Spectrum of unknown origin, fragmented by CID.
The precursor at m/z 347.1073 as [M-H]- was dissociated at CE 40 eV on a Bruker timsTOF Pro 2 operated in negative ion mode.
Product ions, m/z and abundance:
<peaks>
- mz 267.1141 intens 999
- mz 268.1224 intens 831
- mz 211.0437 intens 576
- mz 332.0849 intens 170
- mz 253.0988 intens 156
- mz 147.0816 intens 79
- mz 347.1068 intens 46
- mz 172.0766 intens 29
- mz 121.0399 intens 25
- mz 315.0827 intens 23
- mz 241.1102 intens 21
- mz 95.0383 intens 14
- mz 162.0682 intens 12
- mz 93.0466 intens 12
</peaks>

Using [M-H]-, the arithmetic 347.1073 + 1.0073 gives 348.1146 Da for M.
Accurate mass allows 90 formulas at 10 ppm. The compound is C17H20N2O4S (+0.6 ppm, 9 rings plus double bonds).
Working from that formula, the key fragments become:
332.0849 C16H16N2O4S-, loss of a methyl radical (CH3)
211.0437 C10H11O3S-, loss of C7H8N2O
147.0816 C10H11O-, loss of C7H8N2O3S
Fragment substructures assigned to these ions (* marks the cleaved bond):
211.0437 *S(=O)(=O)c1ccc2c(c1)CC(C)(C)O2
147.0816 *c1ccc2c(c1)CC(C)(C)O2
Correct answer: COc1ccc(C)nc1NS(=O)(=O)c1ccc2c(c1)CC(C)(C)O2 with formula C17H20N2O4S
